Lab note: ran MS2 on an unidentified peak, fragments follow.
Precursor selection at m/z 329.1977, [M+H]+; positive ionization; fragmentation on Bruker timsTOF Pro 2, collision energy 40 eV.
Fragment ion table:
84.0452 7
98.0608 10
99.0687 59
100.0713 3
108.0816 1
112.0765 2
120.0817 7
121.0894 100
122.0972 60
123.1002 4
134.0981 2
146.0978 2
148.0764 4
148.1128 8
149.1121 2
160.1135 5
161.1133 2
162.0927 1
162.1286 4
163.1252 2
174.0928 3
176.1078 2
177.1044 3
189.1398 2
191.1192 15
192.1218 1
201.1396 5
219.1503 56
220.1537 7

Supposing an [M+H]+ ion, M works out to 329.1977 - 1.0073 = 328.1904 Da.
Exam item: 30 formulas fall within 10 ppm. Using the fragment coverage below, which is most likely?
C18H24N4O2 +1.5 ppm, 95%
C15H25FN4O3 -2.0 ppm, 95%
C16H29N2O3P -3.5 ppm, 93%
C11H21FN10O +6.2 ppm, 97%
C15H28N4O2S -8.8 ppm, 93%
Rather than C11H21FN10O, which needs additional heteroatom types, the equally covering C18H24N4O2 is selected (+1.5 ppm, RDBE 9).
Reading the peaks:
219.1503 C13H19N2O+, loss of C5H6N2O
191.1192 C11H15N2O+, loss of C7H10N2O
160.1135 C11H14N+, loss of C7H11N3O2
148.1128 C10H14N+, loss of C8H11N3O2
122.0972 C8H12N+, loss of C10H13N3O2
121.0894 C8H11N+, loss of C10H14N3O2
120.0817 C8H10N+, loss of C10H15N3O2
98.0608 C5H8NO+, loss of C13H17N3O
84.0452 C4H6NO+, loss of C14H19N3O
Matched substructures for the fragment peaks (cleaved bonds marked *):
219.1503 *C1C(C)OCCN1Cc1cc(C)cc(C)n1
122.0972 *Cc1cc(C)cc(C)n1
121.0894 *Cc1cc(C)cc(C)n1
120.0817 *Cc1cc(C)cc(C)n1
So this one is (2R,3S)-3-(3-cyclopropyl-1,2,4-oxadiazol-5-yl)-4-[(4,6-dimethylpyridin-2-yl)methyl]-2-methylmorpholine, C18H24N4O2, with SMILES Cc1cc(C)nc(CN2CCOC(C)C2c2nc(C3CC3)no2)c1.
